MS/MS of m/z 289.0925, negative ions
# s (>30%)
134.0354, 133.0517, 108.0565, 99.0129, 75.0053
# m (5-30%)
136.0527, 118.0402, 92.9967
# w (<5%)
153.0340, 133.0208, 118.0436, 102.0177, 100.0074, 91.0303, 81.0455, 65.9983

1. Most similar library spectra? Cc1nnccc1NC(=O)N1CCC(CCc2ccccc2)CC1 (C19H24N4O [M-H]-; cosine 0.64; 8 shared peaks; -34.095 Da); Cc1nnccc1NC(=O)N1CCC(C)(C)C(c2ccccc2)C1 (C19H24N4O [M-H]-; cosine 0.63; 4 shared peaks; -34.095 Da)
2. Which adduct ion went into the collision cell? [M-H]-
3. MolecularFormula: C11H13F3N4O2
4. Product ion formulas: 134.0354 C6H4N3O-, 133.0517 C6H5N4-, 118.0402 C6H4N3-, 108.0565 C5H6N3-, 75.0053 C3HF2-
5. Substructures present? methoxy, urea, trifluoromethyl
6. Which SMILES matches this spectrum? C(F)(F)(F)C1(OC)CN(C(=O)Nc2ccnnc2C)C1
7. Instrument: Bruker timsTOF Pro 2
8. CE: 60 eV
